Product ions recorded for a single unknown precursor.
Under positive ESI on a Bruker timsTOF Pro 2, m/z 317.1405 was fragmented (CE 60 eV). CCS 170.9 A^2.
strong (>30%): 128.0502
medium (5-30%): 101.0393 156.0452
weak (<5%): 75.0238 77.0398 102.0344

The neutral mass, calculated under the [M+H]+ assumption, is 317.1405 - 1.0073 = 316.1332 Da.
Within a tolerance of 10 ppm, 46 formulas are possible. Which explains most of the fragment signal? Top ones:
C19H16N4O +2.6 ppm, 100%
C14H16F4N4 +6.7 ppm, 100%
C12H13FN10 +7.4 ppm, 100%
Explained-intensity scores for C19H16N4O and C14H16F4N4 are indistinguishable; the molecular formula is C19H16N4O (+2.6 ppm, RDBE 14).
What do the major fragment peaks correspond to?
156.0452 C10H6NO+, loss of C9H11N3
128.0502 C9H6N+, loss of C10H11N3O
77.0398 C6H5+, loss of C13H12N4O; phenyl
The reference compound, CCn1c(NC(=O)c2cccc3cccnc23)nc2ccccc21, has the formula C19H16N4O.
